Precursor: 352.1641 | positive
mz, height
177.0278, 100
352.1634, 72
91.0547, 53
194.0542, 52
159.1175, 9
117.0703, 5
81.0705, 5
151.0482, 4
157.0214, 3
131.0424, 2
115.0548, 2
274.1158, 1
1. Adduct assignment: [M+H]+
2. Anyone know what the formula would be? C18H20F3N3O
3. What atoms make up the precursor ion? C18H21F3N3O+
4. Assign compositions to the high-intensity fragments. 194.0542 C6H7F3N3O+; 177.0278 C6H4F3N2O+; 91.0547 C7H7+
5. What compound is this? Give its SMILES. O=C(NCC1(c2ccccc2)CCCC1)c1cnn(CC(F)(F)F)c1
6. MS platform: Bruker timsTOF Pro 2
7. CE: 20/40/60 eV combined
8. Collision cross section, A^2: 178.3
